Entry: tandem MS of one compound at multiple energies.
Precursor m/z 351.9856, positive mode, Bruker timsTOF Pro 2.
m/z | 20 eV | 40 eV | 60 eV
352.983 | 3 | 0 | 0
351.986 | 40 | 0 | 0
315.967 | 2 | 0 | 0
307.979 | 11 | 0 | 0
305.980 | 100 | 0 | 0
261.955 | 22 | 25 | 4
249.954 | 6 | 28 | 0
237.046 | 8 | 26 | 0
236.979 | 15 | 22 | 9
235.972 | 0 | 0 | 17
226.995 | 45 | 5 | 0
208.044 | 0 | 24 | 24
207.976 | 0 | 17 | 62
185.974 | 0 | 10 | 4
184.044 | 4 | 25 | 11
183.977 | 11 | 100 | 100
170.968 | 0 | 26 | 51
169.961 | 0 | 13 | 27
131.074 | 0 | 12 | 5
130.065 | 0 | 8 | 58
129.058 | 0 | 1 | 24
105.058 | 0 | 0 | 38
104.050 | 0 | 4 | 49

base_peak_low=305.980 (C10H13BrNO3S+); base_peak_high=183.977 (C7H7BrN+)
ADDUCT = [M+H]+
FRAGMENTS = 305.980 C10H13BrNO3S+, 261.955 C8H9BrNO2S+, 249.954 C7H9BrNO2S+, 237.046 C11H11NO3S+, 235.972 C10H7BrNO+, 208.044 C10H10NO2S+, 184.044 C8H10NO2S+, 183.977 C7H7BrN+
FORMULA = C11H14BrNO5S
SMILES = CC(O)(CNc1c(Br)cccc1S(C)(=O)=O)C(=O)O
